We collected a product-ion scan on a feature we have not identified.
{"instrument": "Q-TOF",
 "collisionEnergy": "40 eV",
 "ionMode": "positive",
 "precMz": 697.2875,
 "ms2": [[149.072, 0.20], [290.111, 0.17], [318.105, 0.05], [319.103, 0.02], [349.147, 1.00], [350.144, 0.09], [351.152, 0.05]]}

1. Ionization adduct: [2M+H]+
2. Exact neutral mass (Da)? 348.1398
3. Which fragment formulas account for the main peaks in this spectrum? 349.147 C17H19F2N4O2+; 318.105 C16H14F2N3O2+
4. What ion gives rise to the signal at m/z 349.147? C17H19F2N4O2+
5. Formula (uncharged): C17H18F2N4O2
6. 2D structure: C(NC(=O)c1ccc(N(C)C)nc1)(C(=O)NC)c1ccc(F)c(F)c1
